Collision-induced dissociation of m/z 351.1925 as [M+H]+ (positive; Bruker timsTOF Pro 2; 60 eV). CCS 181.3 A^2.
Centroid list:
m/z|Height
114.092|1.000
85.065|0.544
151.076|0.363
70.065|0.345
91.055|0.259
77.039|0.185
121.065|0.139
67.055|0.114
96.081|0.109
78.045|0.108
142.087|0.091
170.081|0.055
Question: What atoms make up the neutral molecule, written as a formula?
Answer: C18H26N2O5
Question: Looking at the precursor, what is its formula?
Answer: C18H27N2O5+
Question: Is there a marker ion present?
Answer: 91.055 = benzyl/tropylium, 77.039 = phenyl
Question: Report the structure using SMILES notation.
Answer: COc1cc(CN(C)C(=O)CN2CCCCC(O)C2=O)cc(OC)c1
